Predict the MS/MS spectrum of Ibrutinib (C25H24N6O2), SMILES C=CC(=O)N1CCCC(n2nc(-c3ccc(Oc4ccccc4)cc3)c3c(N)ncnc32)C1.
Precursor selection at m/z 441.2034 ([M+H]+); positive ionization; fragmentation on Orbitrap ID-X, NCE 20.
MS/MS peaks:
84.0803=84 C5H10N+;
138.0910=394 C8H12NO+;
304.1200=84 C17H14N5O+;
441.2036=1000 C25H25N6O2+
